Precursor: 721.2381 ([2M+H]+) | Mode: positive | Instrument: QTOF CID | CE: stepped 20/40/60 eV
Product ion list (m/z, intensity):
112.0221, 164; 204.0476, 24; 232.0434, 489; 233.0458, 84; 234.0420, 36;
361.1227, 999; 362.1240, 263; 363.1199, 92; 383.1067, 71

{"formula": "C18H20N2O4S", "fragments": "232.0434 C12H10NO2S+, 112.0221 C5H6NS+", "smiles": "Cc1nc(COc2cccc(C(=O)N3CCCC(C(=O)O)C3)c2)cs1"}
